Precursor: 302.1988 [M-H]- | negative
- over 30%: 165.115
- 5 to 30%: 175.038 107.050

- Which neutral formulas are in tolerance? C16H25N5O (+0.5 ppm), C13H26FN5O2 (-3.2 ppm), C16H30FNOS (+9.4 ppm); 8 CHNOPSFCl formulas within 10 ppm
- Proposed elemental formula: C16H25N5O
- Formula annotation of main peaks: 165.115 C8H13N4-; 107.050 C7H7O-
- Functional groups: tertiary amine, urea, piperazine, imidazole
- Any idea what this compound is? N-[2-(cyclopent-1-en-1-yl)ethyl]-3-(1H-imidazol-2-yl)-4-methylpiperazine-1-carboxamide
- Resolved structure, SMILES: CN1CCN(C(=O)NCCC2=CCCC2)CC1c1ncc[nH]1
- Which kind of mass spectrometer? Bruker timsTOF Pro 2
- Energy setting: 40 eV
- CCS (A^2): 185.0
